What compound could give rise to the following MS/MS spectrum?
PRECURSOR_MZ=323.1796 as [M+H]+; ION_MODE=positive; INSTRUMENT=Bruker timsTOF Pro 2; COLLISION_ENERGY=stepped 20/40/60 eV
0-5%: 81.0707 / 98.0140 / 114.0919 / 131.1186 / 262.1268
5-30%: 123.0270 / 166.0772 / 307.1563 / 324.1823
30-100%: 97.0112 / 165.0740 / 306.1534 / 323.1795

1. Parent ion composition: C17H27N2O2S+
2. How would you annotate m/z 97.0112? C5H5S+
3. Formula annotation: C17H26N2O2S
4. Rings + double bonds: 6
5. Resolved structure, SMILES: NCC1CN(C(=O)C2(c3cccs3)CCCCC2)CCCO1
